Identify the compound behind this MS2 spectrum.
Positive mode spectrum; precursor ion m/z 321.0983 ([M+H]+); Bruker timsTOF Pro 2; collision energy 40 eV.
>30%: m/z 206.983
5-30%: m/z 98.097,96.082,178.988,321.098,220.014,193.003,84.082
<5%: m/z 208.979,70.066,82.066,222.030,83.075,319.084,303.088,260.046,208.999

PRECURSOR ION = C14H17ClF3N2O+
FRAGMENTS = 220.014 C9H6ClF3N+; 206.983 C8H3ClF3O+; 178.988 C7H3ClF3+; 98.097 C6H12N+; 96.082 C6H10N+
DIAGNOSTIC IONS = 70.066 = pyrrolinium (proline/pyrrolidine immonium)
FORMULA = C14H16ClF3N2O
RDBE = 6
SMILES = CN1CCC(CNC(=O)c2cc(Cl)cc(C(F)(F)F)c2)C1
NAME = 3-chloro-N-[(1-methylpyrrolidin-3-yl)methyl]-5-(trifluoromethyl)benzamide
